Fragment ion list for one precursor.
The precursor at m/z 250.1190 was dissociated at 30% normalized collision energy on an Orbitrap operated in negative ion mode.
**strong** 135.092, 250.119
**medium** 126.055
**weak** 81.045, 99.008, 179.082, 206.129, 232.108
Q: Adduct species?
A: [M-H]-
Q: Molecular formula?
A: C12H17N3O3
Q: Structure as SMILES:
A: CCN1C(=O)CC(C(=O)O)C1c1cnn(C)c1C
